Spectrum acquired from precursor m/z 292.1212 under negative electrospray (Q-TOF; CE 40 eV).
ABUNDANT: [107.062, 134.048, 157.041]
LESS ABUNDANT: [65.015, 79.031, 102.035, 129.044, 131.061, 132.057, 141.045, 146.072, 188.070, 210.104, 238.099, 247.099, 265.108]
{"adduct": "[M-H]-", "formula": "C16H15N5O", "smiles": "O=C(Nc1cnn(-c2ccccc2)c1)c1cc(C2CC2)[nH]n1", "name": "5-cyclopropyl-N-(1-phenyl-1H-pyrazol-4-yl)-1H-pyrazole-3-carboxamide"}
